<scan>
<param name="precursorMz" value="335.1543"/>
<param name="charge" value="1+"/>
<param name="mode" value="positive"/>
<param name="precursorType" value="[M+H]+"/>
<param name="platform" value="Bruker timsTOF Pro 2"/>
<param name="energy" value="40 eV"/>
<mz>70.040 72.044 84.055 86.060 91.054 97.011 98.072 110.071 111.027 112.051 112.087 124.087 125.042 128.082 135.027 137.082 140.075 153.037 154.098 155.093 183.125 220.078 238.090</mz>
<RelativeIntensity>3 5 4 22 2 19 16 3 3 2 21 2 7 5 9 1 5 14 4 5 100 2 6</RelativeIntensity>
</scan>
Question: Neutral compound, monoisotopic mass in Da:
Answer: 334.1463
Question: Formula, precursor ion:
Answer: C16H23N4O2S+
Question: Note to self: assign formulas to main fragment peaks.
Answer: 183.125 C8H15N4O+; 112.087 C5H10N3+; 98.072 C4H8N3+; 97.011 C5H5S+; 86.060 C4H8NO+
Question: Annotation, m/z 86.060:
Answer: C4H8NO+
Question: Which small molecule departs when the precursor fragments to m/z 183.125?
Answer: C8H8OS
Question: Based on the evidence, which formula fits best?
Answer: C16H22N4O2S
Question: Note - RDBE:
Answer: 8
Question: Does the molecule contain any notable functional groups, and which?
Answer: amide; morpholine; thiophene
Question: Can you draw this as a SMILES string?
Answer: CCn1cnnc1C1CN(C(=O)CCCc2cccs2)CCO1
